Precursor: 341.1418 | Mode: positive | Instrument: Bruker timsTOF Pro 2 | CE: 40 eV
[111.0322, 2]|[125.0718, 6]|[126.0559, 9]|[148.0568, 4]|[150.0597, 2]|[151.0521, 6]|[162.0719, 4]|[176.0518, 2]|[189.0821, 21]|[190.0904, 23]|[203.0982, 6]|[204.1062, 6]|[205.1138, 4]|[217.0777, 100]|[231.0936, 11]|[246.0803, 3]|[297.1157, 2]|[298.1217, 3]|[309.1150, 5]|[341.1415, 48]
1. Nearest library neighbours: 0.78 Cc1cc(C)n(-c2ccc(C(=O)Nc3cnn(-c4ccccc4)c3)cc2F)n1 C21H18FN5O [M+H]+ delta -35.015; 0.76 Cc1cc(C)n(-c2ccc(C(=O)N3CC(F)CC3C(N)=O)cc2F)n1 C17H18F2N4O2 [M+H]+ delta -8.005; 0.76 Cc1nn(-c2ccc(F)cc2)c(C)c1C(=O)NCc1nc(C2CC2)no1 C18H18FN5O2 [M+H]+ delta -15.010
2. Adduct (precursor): [M+H]+
3. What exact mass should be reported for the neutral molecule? 340.1336
4. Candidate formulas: C19H21N2O2P (+1.3 ppm), C18H17FN4O2 (+2.9 ppm), C14H25FO6S (-3.1 ppm), C18H26ClO2P (-4.0 ppm); 59 CHNOPSFCl formulas within 10 ppm
5. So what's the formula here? C18H17FN4O2
6. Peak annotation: 217.0777 C12H10FN2O+; 203.0982 C12H12FN2+; 190.0904 C11H11FN2+; 189.0821 C11H10FN2+; 151.0521 C7H7N2O2+
7. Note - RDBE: 12
8. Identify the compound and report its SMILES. COc1ccncc1NC(=O)c1ccc(-n2nc(C)cc2C)c(F)c1
